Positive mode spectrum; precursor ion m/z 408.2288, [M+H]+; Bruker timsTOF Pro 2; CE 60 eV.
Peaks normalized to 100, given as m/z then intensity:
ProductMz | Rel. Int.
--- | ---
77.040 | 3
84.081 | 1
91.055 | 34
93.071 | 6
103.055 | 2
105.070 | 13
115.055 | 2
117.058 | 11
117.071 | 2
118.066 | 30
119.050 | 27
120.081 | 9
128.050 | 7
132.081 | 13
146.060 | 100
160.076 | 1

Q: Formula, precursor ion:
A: C24H30N3O3+
Q: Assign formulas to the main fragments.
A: 146.060 C9H8NO+, 118.066 C8H8N+, 91.055 C7H7+
Q: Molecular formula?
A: C24H29N3O3
Q: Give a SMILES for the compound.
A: O=C(NCc1ccccc1CN1CCC(O)CC1)C(=O)Nc1ccc2c(c1)CCC2
